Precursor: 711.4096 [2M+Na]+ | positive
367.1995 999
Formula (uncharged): C20H28N2O3
Key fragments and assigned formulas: 367.1995 C20H28N2NaO3+
Instrument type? Bruker timsTOF Pro 2
Energy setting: 60 eV
CCS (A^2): 266.7
